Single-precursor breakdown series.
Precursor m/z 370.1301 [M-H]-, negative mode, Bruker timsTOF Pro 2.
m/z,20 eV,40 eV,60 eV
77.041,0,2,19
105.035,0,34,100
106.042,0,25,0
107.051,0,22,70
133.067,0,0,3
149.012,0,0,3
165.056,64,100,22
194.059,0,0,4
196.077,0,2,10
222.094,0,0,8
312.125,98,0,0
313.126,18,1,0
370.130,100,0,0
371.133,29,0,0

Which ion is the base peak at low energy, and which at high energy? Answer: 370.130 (C20H20NO6-) and 105.035 (C7H5O-), respectively.
- Key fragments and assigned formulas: 312.125 C18H18NO4-, 196.077 C13H10NO-, 165.056 C9H9O3-, 107.051 C7H7O-, 106.042 C7H6O-, 105.035 C7H5O-, 77.041 C6H5-
- Candidate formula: C20H21NO6
- Propose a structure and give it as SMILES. COC(=O)Cc1ccc(OCC(=O)Nc2ccc3c(c2)OCCCO3)cc1
- What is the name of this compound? methyl 2-(4-{[(3,4-dihydro-2H-1,5-benzodioxepin-7-yl)carbamoyl]methoxy}phenyl)acetate
